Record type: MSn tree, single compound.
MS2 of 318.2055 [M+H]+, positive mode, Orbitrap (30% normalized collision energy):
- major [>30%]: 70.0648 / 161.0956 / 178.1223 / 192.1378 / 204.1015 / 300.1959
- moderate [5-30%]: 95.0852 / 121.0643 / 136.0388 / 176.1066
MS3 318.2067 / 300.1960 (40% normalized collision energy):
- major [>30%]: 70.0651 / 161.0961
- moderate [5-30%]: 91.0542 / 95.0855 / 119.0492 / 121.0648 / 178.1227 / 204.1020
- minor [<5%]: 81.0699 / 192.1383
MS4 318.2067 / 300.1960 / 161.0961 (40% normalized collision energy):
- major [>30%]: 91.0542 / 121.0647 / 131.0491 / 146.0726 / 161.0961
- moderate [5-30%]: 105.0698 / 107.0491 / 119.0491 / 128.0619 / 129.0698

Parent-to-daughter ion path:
C19H28NO3+, minus H2O gives C19H26NO2+, minus C8H13NO gives C11H13O+
- Molecular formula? C19H27NO3
- Please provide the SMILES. COc1ccccc1C1CCCN1C(=O)CC1(O)CCCCC1
